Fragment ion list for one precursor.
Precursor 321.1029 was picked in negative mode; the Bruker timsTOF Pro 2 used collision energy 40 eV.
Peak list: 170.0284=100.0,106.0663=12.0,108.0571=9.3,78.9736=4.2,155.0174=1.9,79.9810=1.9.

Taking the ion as [M-H]-, the neutral mass is 321.1029 + 1.0073 = 322.1102 Da.
We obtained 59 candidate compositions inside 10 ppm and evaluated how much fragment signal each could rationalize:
C14H18N4O3S +0.7 ppm, 100%
C11H19FN4O4S -2.9 ppm, 100%
C12H23N2O4PS -4.5 ppm, 100%
C13H23ClN2O3S -5.0 ppm, 100%
C10H17F2N6O2P -5.2 ppm, 100%
Tie-break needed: C14H18N4O3S = C11H19FN4O4S on fragment coverage. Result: C14H18N4O3S (+0.7 ppm, RDBE 8).
Which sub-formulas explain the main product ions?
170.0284 C7H8NO2S-, loss of C7H9N3O
108.0571 C5H6N3-, loss of C9H11NO3S
78.9736 HNO2S-, loss of C14H16N3O
Pieces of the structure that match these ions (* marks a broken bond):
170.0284 *NS(=O)(=O)c1ccccc1C
78.9736 *NS(*)(=O)=O
Compound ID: 2-methyl-N-{[(2S,3S)-2-(1H-1,2,4-triazol-5-yl)oxolan-3-yl]methyl}benzene-1-sulfonamide; molecular formula C14H18N4O3S; SMILES Cc1ccccc1S(=O)(=O)NCC1CCOC1c1ncn[nH]1
